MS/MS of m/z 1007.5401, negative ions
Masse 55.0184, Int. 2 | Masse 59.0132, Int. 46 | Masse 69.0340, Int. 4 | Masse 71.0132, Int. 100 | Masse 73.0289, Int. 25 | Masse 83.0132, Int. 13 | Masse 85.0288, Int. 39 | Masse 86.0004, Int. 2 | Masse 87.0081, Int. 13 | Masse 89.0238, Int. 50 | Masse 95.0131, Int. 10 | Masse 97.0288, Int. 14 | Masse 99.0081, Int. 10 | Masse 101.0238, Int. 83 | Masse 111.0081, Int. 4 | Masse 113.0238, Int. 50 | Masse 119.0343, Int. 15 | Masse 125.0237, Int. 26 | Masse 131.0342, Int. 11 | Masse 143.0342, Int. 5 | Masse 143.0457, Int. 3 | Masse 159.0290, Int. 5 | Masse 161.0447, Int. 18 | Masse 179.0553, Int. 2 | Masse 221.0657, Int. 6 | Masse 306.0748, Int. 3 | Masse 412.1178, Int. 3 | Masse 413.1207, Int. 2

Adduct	[M+HCOO]-
Formula	C48H82O19
Fragments	125.0237 C6H5O3-, 113.0238 C5H5O3-, 101.0238 C4H5O3-, 89.0238 C3H5O3-, 85.0288 C4H5O2-, 73.0289 C3H5O2-, 71.0132 C3H3O2-, 59.0132 C2H3O2-
Smiles	CC(CCC(OC1OC(COC2OC(CO)C(O)C(O)C2O)C(O)C(O)C1OC1OC(CO)C(O)C(O)C1O)C(C)(C)O)C1CCC2(C)C3CC=C4C(CCC(O)C4(C)C)C3(C)C(O)CC12C
Name	Mogroside III A1
Instrument	Orbitrap ID-X
Collision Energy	merged NCE 15/20/60
